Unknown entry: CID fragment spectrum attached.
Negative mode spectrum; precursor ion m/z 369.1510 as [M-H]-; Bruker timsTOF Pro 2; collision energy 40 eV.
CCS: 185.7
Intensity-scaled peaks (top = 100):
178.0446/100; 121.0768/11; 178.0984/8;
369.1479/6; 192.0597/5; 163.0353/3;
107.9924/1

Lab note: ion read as [M-H]-, so M = 369.1510 + 1.0073 = 370.1583 Da.
Mass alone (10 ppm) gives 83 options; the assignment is C18H22N6OS, error +1.9 ppm, RDBE 11.
Peak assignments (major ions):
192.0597 C9H10N3S-, loss of C9H11N3O
178.0984 C9H12N3O-, loss of C9H9N3S
178.0446 C8H8N3S-, loss of C10H13N3O
121.0768 C7H9N2-, loss of C11H12N4OS
Structure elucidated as CCc1nc(NCC2CC(=O)N(C)C2c2cnn(C)c2)c2ccsc2n1; its formula is C18H22N6OS.
